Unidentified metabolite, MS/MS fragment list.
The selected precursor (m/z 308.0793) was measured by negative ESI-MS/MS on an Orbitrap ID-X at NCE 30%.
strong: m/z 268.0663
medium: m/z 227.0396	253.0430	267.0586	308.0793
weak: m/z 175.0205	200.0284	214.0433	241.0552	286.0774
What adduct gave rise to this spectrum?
[M-H]-
What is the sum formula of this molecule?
C13H13F2N5S
Proposed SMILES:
CCc1cc2c(Nc3cnn(C)c3C(F)F)ncnc2s1
